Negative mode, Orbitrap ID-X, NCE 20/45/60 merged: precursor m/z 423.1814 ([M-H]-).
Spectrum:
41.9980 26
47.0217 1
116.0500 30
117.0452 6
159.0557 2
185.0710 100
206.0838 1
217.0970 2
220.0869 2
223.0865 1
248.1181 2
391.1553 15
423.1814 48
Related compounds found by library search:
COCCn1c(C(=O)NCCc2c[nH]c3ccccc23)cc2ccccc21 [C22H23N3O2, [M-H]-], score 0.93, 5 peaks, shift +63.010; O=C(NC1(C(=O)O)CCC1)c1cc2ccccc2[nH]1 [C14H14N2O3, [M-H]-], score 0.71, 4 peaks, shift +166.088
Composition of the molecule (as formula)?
C26H24N4O2
Give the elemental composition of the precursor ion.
C26H23N4O2-
Which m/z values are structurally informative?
41.9980 = cyanate
What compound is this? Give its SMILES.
COCCn1c(C(=O)NC(c2ccccc2)c2nc3ccccc3[nH]2)cc2ccccc21
